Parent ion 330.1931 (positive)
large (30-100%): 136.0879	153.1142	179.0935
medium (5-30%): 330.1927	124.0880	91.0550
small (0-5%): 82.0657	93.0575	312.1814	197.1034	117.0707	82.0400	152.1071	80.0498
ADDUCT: [M+H]+
NEUTRAL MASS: 329.1852
CANDIDATE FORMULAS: C17H23N5O2 (+2.0 ppm), C17H31NOS2 (+3.4 ppm), C11H25F2N5O4 (-5.0 ppm), C9H28ClN9S (-5.7 ppm); 26 CHNOPSFCl formulas within 10 ppm
FORMULA: C17H23N5O2
FRAGMENTS: 179.0935 C8H11N4O+, 153.1142 C7H13N4+, 136.0879 C7H10N3+, 124.0880 C6H10N3+, 91.0550 C7H7+
GROUPS: alcohol, urea, benzene ring
SMILES: O=C(NCc1nnc2n1CCCC2)NC(CO)Cc1ccccc1
NAME: 1-[(2S)-1-hydroxy-3-phenylpropan-2-yl]-3-({5H,6H,7H,8H-[1,2,4]triazolo[4,3-a]pyridin-3-yl}methyl)urea
INSTRUMENT: Bruker timsTOF Pro 2
COLLISION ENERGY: stepped 20/40/60 eV
CCS: 177.4
